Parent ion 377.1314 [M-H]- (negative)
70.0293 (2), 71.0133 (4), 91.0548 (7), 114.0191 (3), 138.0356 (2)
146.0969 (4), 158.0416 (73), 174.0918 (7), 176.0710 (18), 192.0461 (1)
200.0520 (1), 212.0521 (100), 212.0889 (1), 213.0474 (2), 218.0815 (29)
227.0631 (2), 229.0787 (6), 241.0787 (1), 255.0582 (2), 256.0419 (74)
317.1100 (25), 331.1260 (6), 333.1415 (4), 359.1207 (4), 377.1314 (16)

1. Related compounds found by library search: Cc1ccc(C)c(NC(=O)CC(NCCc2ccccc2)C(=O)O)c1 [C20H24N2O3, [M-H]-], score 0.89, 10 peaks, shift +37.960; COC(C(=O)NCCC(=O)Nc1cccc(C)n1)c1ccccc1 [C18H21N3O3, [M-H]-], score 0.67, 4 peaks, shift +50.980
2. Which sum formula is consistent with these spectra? C19H20F2N2O4
3. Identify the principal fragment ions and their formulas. 331.1260 C18H17F2N2O2-, 218.0815 C12H12NO3-, 176.0710 C10H10NO2-, 174.0918 C11H12NO-, 91.0548 C7H7-
4. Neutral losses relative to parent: CH2O2 (formic acid (or H2O + CO)) to 331.1260
5. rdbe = 10
6. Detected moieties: carboxylic acid; amide; secondary amine; benzene ring
7. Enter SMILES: O=C(CC(NCCc1ccccc1)C(=O)O)Nc1ccc(OC(F)F)cc1
8. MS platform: Orbitrap ID-X
9. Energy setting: NCE 30%
